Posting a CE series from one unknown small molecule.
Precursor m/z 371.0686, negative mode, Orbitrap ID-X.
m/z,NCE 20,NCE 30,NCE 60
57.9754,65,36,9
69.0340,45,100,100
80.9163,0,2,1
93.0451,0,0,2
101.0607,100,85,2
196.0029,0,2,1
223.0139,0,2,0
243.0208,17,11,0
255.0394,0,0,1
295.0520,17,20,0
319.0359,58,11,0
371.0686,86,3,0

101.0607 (C5H9O2-) rules the low-energy spectrum, and 69.0340 (C4H5O-) rules the high-energy one.
Ionization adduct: [M-H]-. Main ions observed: 319.0359 C15H9F2N2O2S-, 295.0520 C14H10F3N2S-, 243.0208 C10H6F3N2S-, 101.0607 C5H9O2-, 69.0340 C4H5O-. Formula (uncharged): C16H15F3N2O3S. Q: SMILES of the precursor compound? CCC(C(=O)Nc1nc(-c2c(F)cc(F)cc2F)c(C)s1)C(=O)OC.
